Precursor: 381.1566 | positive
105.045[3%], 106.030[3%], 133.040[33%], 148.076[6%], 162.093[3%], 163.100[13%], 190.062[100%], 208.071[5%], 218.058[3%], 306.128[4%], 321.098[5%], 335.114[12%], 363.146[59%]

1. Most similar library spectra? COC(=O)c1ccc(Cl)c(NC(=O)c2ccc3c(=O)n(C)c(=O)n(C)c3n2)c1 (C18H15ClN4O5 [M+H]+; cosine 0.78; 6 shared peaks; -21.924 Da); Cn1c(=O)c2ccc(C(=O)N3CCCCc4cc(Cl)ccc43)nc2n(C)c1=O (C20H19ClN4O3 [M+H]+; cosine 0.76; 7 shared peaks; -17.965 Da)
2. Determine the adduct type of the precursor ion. [M+H]+
3. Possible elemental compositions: C20H20N4O4 (+2.3 ppm), C18H22F2N4OS (+2.9 ppm), C10H18F6N8O (-3.8 ppm), C9H26ClFN8O3S (-7.3 ppm); 110 CHNOPSFCl formulas within 10 ppm
4. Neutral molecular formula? C20H20N4O4
5. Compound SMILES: CC1CCN(C(=O)c2ccc3c(=O)n(C)c(=O)n(C)c3n2)c2c(O)cccc21
6. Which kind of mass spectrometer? Bruker timsTOF Pro 2
7. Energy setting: 40 eV
8. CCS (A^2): 188.8
